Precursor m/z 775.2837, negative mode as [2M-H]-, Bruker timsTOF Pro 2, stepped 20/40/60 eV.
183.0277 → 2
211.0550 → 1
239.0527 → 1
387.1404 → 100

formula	C20H24N2O4S
precursor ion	C40H47N4O8S2-
smiles	CC(c1ccc(S(N)(=O)=O)cc1)N(C)C(=O)COc1ccc2c(c1)CCC2
name	2-(2,3-dihydro-1H-inden-5-yloxy)-N-methyl-N-[1-(4-sulfamoylphenyl)ethyl]acetamide
